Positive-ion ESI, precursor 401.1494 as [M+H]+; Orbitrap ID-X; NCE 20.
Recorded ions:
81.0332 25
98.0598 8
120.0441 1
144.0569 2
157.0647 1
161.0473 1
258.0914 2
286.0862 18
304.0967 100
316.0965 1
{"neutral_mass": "400.1423", "precursor_ion": "C24H21N2O4+", "fragments": "304.0967 C19H14NO3+, 286.0862 C19H12NO2+, 98.0598 C5H8NO+, 81.0332 C5H5O+", "formula": "C24H20N2O4", "rdbe": "16", "groups": "amide, benzene ring, furan", "smiles": "O=C(COc1ccc2ccccc2c1)Nc1ccccc1C(=O)NCc1ccco1", "name": "N-(2-furylmethyl)-2-{[(2-naphthyloxy)acetyl]amino}benzamide"}
